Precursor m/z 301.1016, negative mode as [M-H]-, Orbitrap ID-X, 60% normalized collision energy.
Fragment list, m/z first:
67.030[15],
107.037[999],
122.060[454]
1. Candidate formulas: C16H18N2O2S (-0.1 ppm), C7H20FN6O2PS (-0.4 ppm), C13H22ClF3S (+2.0 ppm); 23 CHNOPSFCl formulas within 5 ppm
2. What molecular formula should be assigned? C16H18N2O2S
3. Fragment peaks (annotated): 107.037 C6H5NO-
4. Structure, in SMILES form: COc1cccc(NC(=O)NCC2(c3cccs3)CC2)c1
